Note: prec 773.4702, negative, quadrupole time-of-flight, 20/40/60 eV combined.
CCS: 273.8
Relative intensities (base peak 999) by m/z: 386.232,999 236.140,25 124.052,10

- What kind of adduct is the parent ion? [2M-H]-
- Determine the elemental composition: C19H29N7O2
- Main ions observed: 386.232 C19H28N7O2-
- SMILES: Cc1n[nH]c(C2CN(c3cc(NC4CCCOC4C(C)C)ncn3)CCO2)n1
